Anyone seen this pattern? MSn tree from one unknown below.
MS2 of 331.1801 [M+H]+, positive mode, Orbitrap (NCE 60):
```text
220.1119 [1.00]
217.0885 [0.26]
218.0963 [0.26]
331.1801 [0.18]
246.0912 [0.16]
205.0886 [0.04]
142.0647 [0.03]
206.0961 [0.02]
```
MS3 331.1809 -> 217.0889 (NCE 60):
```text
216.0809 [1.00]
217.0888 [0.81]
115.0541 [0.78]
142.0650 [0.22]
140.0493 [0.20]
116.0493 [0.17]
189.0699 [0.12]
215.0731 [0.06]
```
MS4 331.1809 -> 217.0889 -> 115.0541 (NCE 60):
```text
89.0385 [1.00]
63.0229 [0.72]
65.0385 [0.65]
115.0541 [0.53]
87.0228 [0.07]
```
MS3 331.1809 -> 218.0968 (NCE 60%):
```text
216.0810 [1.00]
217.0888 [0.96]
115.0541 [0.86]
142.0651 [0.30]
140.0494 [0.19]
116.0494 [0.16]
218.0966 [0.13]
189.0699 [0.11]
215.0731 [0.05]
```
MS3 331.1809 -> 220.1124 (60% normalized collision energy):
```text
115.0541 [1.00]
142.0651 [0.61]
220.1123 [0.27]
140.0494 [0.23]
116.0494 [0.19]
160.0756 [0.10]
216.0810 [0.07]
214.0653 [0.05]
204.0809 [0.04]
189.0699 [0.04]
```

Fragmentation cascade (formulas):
C22H23N2O+ -(C6H12NO)-> C16H11N+
C22H23N2O+ -(C6H11NO)-> C16H12N+
C22H23N2O+ -(C6H9NO)-> C16H14N+
1. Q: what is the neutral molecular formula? C22H22N2O
2. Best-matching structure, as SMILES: Cc1c(-c2ccccc2)nc2ccccc2c1C(=O)N1CCCCC1
